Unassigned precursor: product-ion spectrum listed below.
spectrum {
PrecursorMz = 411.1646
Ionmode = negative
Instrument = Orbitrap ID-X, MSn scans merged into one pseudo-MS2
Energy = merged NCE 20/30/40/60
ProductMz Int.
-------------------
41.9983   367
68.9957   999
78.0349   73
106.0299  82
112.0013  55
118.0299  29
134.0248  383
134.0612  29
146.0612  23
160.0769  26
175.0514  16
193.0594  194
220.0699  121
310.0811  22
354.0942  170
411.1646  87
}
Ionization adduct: [M-H]-. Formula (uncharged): C19H23F3N4O3. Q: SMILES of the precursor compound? c1cc(NC(=O)N2CCC(c3nnc(C(F)(F)F)o3)CC2)ccc1OCCCC.
